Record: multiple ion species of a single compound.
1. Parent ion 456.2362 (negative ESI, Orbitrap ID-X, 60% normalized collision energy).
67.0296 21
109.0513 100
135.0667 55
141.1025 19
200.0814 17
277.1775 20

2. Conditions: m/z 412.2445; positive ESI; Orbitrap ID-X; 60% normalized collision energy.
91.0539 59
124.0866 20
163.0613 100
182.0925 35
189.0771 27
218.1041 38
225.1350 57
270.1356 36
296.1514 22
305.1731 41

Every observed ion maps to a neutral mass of 411.2380 from 456.2362 as [M+HCOO]-, 411.2372 from 412.2445 as [M+H]+.
Molecular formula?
C21H29N7O2
Main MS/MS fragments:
from the [M+H]+ precursor, 218.1041 C10H12N5O+; 189.0771 C9H9N4O+; 163.0613 C7H7N4O+; 124.0866 C6H10N3+; 91.0539 C7H7+
Best-matching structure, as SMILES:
CC(C)NC(=O)CN1CCN(c2ncc(C(=O)NCc3ccccc3)c(N)n2)CC1
Which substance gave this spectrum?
4-AMINO-N-BENZYL-2-(4-{[(PROPAN-2-YL)CARBAMOYL]METHYL}PIPERAZIN-1-YL)PYRIMIDINE-5-CARBOXAMIDE
